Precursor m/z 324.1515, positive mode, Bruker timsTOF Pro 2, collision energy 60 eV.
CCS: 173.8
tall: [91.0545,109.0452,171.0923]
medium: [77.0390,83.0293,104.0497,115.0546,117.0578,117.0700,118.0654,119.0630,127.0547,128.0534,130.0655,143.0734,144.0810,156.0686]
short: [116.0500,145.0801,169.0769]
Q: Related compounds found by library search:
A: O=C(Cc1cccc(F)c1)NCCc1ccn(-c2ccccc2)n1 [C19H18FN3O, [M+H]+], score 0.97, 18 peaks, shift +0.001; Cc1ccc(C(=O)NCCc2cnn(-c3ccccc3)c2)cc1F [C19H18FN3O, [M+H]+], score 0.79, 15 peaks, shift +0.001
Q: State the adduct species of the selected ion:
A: [M+H]+
Q: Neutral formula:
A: C19H18FN3O
Q: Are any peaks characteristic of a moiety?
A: 109.0452 = fluorobenzyl, 91.0545 = benzyl/tropylium, 77.0390 = phenyl
Q: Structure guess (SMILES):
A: O=C(Cc1ccccc1F)NCCc1ccn(-c2ccccc2)n1
